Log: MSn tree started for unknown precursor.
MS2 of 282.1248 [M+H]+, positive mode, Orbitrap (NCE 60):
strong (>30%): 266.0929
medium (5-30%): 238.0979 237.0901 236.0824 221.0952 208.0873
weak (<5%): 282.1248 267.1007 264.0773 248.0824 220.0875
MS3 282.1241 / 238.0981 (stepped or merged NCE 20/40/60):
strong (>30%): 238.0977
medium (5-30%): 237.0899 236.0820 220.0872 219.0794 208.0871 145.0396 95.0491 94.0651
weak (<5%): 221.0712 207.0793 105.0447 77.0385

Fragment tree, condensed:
C16H16N3O2+, minus C2H4O gives C14H12N3O+
FORMULA	C16H15N3O2
SMILES	c1c(OC)c(OC)cc2c(Nc3ccccc3)ncnc12
